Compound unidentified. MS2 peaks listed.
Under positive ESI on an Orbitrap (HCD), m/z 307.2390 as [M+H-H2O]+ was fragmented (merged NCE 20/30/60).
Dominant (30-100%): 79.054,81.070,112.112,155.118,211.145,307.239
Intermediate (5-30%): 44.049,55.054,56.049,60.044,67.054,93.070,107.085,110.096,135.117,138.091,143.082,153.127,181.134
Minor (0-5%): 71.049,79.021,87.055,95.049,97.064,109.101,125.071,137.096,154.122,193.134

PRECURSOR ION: C18H31N2O2+
FORMULA: C18H32N2O3
GROUPS: alcohol, urea
SMILES: CN(CC1(O)CCCC1)C(=O)NC1CCOC2(CCCCC2)C1
